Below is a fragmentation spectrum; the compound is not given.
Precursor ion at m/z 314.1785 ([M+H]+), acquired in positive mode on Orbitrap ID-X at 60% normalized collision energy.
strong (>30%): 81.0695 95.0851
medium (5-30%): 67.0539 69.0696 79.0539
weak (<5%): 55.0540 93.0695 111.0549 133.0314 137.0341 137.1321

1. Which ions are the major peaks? 95.0851 C7H11+, 81.0695 C6H9+, 79.0539 C6H7+, 69.0696 C5H9+, 67.0539 C5H7+
2. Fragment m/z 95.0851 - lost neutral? C9H17NO3S
3. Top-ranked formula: C16H27NO3S
4. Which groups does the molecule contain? amide, sulfone
5. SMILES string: O=C(NC1CCS(=O)(=O)CC1)C1CCC2CCCCC2C1
